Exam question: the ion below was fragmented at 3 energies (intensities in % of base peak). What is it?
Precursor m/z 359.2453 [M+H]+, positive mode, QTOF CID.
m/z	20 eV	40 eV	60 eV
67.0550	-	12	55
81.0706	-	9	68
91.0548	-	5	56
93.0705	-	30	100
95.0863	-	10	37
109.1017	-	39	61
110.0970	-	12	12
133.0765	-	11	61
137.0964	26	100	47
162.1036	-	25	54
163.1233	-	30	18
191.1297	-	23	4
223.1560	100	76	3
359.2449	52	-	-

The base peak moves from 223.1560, C11H19N4O+, at the lowest energy to 93.0705, C7H9+, at the highest.
Formula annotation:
C20H30N4O2
Connectivity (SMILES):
COCc1n[nH]c(C2CN(C(=O)C=C3CCC(C)CC3)CC2C2CC2)n1
